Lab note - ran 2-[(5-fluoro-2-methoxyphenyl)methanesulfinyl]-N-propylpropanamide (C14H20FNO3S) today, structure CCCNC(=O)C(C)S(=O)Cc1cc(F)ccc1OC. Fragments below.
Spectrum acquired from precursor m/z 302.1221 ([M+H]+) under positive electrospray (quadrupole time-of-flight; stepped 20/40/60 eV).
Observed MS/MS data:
139.0560, 100; 111.0608, 8; 109.0454, 85; 83.0297, 18
Collision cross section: 163.2
